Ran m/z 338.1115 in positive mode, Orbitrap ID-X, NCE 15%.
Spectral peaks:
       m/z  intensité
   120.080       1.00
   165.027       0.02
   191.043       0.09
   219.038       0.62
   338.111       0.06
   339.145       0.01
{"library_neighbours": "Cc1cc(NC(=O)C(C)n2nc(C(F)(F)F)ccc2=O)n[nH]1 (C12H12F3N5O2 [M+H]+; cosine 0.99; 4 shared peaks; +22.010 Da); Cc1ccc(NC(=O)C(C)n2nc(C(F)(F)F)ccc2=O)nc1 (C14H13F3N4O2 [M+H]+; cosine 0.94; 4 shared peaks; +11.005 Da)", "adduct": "[M+H]+", "formula": "C16H14F3N3O2", "smiles": "c1cc(C(F)(F)F)nn(C(C)C(=O)N2Cc3ccccc3C2)c1=O"}
